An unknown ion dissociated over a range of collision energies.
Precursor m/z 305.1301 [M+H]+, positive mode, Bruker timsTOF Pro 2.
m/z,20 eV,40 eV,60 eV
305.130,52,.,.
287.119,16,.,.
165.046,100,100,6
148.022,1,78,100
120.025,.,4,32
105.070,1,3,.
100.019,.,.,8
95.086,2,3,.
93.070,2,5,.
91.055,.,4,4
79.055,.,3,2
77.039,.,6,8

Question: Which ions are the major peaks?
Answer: 287.119 C16H16FN2O2+, 165.046 C8H6FN2O+, 120.025 C7H3FN+
Question: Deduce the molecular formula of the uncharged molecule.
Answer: C16H17FN2O3
Question: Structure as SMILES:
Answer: N#Cc1c(F)cccc1C(=O)NC1CC(O)C12CCOCC2
